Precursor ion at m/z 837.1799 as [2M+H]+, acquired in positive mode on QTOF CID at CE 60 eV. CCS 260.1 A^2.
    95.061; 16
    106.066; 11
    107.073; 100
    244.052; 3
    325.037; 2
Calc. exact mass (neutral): 418.0866
Q: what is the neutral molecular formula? C19H19ClN4O3S
Notes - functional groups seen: amide, aniline nitrogen, sulfonamide, benzene ring, pyrazole, aryl chloride
Propose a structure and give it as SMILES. Cc1n[nH]cc1CNC(=O)c1cc(S(=O)(=O)N(C)c2ccccc2)ccc1Cl
